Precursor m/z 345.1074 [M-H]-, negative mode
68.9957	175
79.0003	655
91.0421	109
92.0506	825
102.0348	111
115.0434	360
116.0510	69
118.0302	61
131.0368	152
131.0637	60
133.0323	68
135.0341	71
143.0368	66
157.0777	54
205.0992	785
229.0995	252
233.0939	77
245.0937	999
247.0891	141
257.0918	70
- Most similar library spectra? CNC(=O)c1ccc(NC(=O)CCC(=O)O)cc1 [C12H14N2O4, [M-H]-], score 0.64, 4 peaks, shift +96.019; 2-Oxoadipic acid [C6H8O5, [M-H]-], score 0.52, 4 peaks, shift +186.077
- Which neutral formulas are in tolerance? C15H17F3N2O4 (+1.8 ppm), C16H13F3N6 (-2.0 ppm), C10H18ClF3N6O2 (+4.3 ppm), C17H18N2O6 (-5.2 ppm), C10H24ClFN6S2 (-8.6 ppm); 89 CHNOPSFCl formulas within 10 ppm
- Which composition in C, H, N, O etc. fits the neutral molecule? C15H17F3N2O4
- Anyone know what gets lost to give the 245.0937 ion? C2H3F3O
- Key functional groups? amide, benzene ring, morpholine, trifluoromethyl
- Top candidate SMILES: O=C(COCC(F)(F)F)Nc1ccc(C(=O)N2CCOCC2)cc1
- Putative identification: N-[4-(morpholine-4-carbonyl)phenyl]-2-(2,2,2-trifluoroethoxy)acetamide
- MS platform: Bruker timsTOF Pro 2
- Energy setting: 60 eV
- Collision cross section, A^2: 183.7
